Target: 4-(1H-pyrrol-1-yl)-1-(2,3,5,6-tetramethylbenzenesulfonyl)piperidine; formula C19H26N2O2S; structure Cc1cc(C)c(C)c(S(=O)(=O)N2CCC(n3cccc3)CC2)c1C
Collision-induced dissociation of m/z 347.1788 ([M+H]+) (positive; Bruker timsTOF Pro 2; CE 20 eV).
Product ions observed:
82.066: 7 <C5H8N+>,
133.102: 90 <C10H13+>,
149.108: 6 <C9H13N2+>,
150.116: 6 <C9H14N2+>,
151.114: 2,
161.108: 3,
197.064: 6 <C10H13O2S+>,
226.091: 5 <C11H16NO2S+>,
280.137: 39 <C15H22NO2S+>,
347.179: 100 <C19H27N2O2S+>
